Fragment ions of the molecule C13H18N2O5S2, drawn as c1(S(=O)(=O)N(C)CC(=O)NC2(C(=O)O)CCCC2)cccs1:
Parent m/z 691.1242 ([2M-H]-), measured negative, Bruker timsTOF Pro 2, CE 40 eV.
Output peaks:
82.9961:0.05 = C4H3S-
146.9581:0.68 = C4H3O2S2-
197.0931:0.12 = C9H13N2O3-
345.0583:1.00 = C13H17N2O5S2-
CCS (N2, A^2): 243.1
